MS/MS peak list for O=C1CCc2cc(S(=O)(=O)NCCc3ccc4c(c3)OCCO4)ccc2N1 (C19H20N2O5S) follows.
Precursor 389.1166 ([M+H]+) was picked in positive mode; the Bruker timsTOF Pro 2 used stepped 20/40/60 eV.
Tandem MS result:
<peaks>
	91.0549 0.20
	107.0499 0.04
	118.0655 0.05
	119.0498 0.06
	134.0606 0.02
	146.0608 0.09
	150.0682 0.05
	162.0573 0.07
	163.0762 1.00
	210.0226 0.04
	372.0916 0.04
	389.1168 0.09
</peaks>
